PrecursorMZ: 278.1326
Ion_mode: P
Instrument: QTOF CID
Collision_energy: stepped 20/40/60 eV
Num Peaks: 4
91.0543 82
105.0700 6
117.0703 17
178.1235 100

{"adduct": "[M+H]+", "fragments": "178.1235 C11H16NO+; 117.0703 C9H9+; 105.0700 C8H9+; 91.0543 C7H7+", "formula": "C14H19N3OS", "rdbe": "7", "groups": "alcohol, tertiary amine, benzene ring", "smiles": "Cc1nnc(CN(C)C(CO)Cc2ccccc2)s1"}
